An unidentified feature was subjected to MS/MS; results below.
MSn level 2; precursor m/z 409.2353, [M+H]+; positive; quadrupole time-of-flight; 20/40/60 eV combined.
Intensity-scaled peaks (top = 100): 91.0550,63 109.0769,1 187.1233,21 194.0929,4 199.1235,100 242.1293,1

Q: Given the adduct [M+H]+, what is the neutral mass? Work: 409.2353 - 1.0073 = 408.2280 Da.
Of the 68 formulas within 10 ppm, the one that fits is C22H28N6O2 (+1.6 ppm, RDBE 12).
Annotated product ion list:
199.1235 C13H15N2+, loss of C9H14N4O2
194.0929 C9H12N3O2+, loss of C13H17N3
187.1233 C12H15N2+, loss of C10H14N4O2
91.0550 C7H7+, loss of C15H22N6O2; benzyl/tropylium
Substructures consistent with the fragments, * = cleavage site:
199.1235 *Cc1c(C)nn(Cc2ccccc2)c1C
194.0929 *C(=O)N1CCCC(c2nc(C)no2)C1
187.1233 *c1c(C)nn(Cc2ccccc2)c1C
91.0550 *Cc1ccccc1
Everything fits Cc1noc(C2CCCN(C(=O)NCc3c(C)nn(Cc4ccccc4)c3C)C2)n1, a C22H28N6O2 molecule.
